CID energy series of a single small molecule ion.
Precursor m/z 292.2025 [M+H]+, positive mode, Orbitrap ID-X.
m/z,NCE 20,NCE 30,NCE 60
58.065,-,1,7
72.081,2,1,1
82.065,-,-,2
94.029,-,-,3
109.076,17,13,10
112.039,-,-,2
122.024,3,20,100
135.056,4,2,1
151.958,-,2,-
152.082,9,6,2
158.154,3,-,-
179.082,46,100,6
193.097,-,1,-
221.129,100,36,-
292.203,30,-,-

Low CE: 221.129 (C12H17N2O2+) most intense. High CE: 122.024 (C6H4NO2+) most intense.
fragments	221.129 C12H17N2O2+; 179.082 C9H11N2O2+; 122.024 C6H4NO2+; 109.076 C6H9N2+
formula	C16H25N3O2
smiles	CC(C)Oc1ccc(C(=O)NCC(C)N(C)C2CC2)cn1
